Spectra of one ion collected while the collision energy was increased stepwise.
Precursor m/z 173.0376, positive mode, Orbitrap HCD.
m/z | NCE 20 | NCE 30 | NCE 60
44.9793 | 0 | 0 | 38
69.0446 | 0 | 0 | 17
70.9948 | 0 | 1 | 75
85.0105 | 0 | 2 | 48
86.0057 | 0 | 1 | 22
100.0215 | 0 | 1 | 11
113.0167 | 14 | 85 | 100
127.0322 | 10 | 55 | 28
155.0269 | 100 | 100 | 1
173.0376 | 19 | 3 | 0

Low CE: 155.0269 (C6H7N2OS+) most intense. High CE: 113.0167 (C4H5N2S+) most intense.
Precursor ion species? [M+H]+
Q: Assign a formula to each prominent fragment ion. 155.0269 C6H7N2OS+; 127.0322 C5H7N2S+; 113.0167 C4H5N2S+; 100.0215 C4H6NS+; 86.0057 C3H4NS+
What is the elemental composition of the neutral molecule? C6H8N2O2S
Predicted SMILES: Nc1nc(CCC(=O)O)cs1
